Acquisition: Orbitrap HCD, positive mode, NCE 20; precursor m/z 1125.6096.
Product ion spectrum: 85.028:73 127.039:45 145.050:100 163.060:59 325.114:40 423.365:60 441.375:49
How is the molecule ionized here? [M+H]+. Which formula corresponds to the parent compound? C54H92O24. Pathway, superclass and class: Terpenoids; Triterpenoids. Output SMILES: CC(CCC(OC1OC(CO)C(O)C(O)C1OC1OC(CO)C(O)C(O)C1O)C(C)(C)O)C1CCC2(C)C3CC=C4C(CCC(OC5OC(COC6OC(CO)C(O)C(O)C6O)C(O)C(O)C5O)C4(C)C)C3(C)C(O)CC12C. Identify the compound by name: Mogroside IV.
